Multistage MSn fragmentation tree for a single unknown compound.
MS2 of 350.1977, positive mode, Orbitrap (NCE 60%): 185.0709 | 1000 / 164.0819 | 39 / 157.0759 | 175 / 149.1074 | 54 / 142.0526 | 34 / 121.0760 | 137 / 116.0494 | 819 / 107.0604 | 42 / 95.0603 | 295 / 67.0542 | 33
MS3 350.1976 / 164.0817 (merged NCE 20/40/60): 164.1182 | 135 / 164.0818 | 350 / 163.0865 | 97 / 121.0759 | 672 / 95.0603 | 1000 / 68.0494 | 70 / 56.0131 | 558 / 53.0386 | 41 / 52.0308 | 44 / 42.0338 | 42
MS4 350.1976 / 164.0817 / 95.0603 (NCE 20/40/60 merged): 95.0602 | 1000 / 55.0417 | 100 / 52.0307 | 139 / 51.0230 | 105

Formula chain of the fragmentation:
C20H24N5O+, minus C12H14N2 gives C8H10N3O+, minus C3H3NO gives C5H7N2+
Question: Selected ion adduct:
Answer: [M+H]+
Question: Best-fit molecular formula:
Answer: C20H23N5O
Question: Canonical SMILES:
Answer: Cn1nc(-c2ccccc2)cc1C(=O)N1CCC(c2ccnn2C)CC1
